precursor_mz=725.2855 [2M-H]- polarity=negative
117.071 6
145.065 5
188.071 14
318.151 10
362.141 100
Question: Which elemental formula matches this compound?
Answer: C22H21NO4
Question: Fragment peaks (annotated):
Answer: 362.141 C22H20NO4-; 318.151 C21H20NO2-; 188.071 C11H10NO2-; 145.065 C10H9O-; 117.071 C9H9-
Question: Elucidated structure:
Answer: Cc1cc2cc(C(=O)N3CC(C(=O)O)C(c4ccccc4)C3)oc2cc1C
Question: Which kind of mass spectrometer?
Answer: Bruker timsTOF Pro 2
Question: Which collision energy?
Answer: 40 eV
Question: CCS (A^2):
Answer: 266.2
